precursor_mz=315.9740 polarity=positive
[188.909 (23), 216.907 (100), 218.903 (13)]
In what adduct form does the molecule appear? [M+H-NH3]+
Chemical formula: C12H14BrClN2O2
Fragment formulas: 216.907 C7H3BrClO+; 188.909 C6H3BrCl+
RDBE: 6
Substructures: amide; benzene ring; aryl chloride; aryl bromide
Output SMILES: CC(C)(CNC(=O)c1ccc(Cl)cc1Br)C(N)=O
Instrument: Bruker timsTOF Pro 2
CE: 40 eV
CCS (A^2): 157.2
